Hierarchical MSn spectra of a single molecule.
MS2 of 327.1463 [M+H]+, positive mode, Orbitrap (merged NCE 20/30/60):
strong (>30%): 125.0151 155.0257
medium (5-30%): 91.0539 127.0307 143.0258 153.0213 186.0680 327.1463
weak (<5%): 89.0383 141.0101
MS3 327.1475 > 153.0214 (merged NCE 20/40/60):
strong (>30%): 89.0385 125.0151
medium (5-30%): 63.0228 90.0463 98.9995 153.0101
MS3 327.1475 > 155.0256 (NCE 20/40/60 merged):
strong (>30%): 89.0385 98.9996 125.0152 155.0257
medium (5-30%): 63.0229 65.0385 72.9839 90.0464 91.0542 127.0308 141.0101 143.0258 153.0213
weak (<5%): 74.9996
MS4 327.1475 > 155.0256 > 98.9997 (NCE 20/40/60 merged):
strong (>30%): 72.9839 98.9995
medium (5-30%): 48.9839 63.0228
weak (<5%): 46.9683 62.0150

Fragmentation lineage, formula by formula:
C16H24ClN2O3+ -(C8H16N2O2)-> C8H8ClO+ -(C3H4O)-> C5H4Cl+
- Molecular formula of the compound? C16H23ClN2O3
- Best-matching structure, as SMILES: COc1ccc(Cl)cc1CN(C)C(=O)NC1CCCOCC1
